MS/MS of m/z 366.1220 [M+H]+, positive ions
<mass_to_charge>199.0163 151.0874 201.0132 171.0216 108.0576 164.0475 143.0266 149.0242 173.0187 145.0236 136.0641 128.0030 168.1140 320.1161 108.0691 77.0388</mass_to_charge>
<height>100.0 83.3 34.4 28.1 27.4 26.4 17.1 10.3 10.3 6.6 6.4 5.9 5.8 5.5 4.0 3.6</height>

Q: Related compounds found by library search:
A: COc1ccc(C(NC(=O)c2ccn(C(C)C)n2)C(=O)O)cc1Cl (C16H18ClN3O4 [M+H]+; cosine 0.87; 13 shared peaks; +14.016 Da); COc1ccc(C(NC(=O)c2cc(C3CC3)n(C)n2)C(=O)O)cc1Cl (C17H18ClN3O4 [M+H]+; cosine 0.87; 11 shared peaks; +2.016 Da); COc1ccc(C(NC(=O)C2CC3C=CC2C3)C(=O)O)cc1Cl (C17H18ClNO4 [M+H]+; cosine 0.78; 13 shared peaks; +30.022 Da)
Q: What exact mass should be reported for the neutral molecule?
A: 365.1142
Q: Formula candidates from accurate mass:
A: C17H20ClN3O4 (+1.3 ppm), C18H18F3N3S (-7.2 ppm), C21H20NO3P (-9.2 ppm), C22H20ClNO2 (-9.7 ppm); 105 CHNOPSFCl formulas within 10 ppm
Q: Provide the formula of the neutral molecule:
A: C17H20ClN3O4
Q: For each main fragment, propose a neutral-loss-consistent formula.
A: 320.1161 C16H19ClN3O2+; 199.0163 C9H8ClO3+; 171.0216 C8H8ClO2+; 168.1140 C8H14N3O+; 151.0874 C8H11N2O+; 149.0242 C8H5O3+; 143.0266 C7H8ClO+; 108.0691 C6H8N2+
Q: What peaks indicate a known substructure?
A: 77.0388 = phenyl
Q: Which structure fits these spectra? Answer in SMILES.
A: COc1ccc(C(NC(=O)c2cc(C(C)C)n(C)n2)C(=O)O)cc1Cl
Q: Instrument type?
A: Bruker timsTOF Pro 2
Q: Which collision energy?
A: stepped 20/40/60 eV
Q: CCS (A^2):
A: 192.5
